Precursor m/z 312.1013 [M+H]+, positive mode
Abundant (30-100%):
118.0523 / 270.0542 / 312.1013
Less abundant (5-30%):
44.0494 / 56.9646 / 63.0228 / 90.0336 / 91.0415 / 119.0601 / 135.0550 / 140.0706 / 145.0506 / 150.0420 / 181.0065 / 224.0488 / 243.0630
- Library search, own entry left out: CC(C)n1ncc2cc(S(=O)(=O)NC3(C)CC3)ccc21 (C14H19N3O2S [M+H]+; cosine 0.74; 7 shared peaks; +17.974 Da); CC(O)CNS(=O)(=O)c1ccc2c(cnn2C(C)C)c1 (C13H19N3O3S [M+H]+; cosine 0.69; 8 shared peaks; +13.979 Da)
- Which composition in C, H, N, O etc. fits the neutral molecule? C13H17N3O4S
- Give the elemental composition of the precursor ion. C13H18N3O4S+
- Assign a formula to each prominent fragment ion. 270.0542 C10H12N3O4S+; 224.0488 C9H10N3O2S+; 181.0065 C7H5N2O2S+; 118.0523 C7H6N2+; 44.0494 C2H6N+
- SMILES: CC(NS(=O)(=O)c1ccc2c(cnn2C(C)C)c1)C(=O)O
- Instrument: Orbitrap ID-X, MSn scans merged into one pseudo-MS2
- Which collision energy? NCE 20/30/40/60 merged
